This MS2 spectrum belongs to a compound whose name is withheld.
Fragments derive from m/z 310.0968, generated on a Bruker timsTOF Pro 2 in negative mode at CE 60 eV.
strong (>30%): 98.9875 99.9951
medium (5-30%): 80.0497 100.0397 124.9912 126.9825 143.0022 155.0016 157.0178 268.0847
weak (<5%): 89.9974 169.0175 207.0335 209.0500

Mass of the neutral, [M-H]- basis: 310.0968 + 1.0073 = 311.1041 Da
Formula: C14H18ClN3O3, +1.3 ppm, RDBE 7 (one of 41 candidates at 10 ppm).
Fragment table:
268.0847 C12H15ClN3O2-, loss of ketene (C2H2O)
143.0022 C5H4ClN2O-, loss of C9H13NO2
126.9825 C5H2ClNO-, loss of C9H15N2O2
124.9912 C5H2ClN2-, loss of C9H15NO3
100.0397 C4H6NO2-, loss of C10H11ClN2O
99.9951 C4H3ClN-, loss of C10H14N2O3
80.0497 C5H6N-, loss of C9H11ClN2O3
Substructures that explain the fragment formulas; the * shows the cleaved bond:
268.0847 *N1CCOC2CCN(C(=O)c3cc(Cl)c[nH]3)CC21
143.0022 *N(*)C(=O)c1cc(Cl)c[nH]1
126.9825 *C(=O)c1cc(Cl)c[nH]1
100.0397 *OCCN(*)C(C)=O
Compound: CC(=O)N1CCOC2CCN(C(=O)c3cc(Cl)c[nH]3)CC21; Formula: C14H18ClN3O3
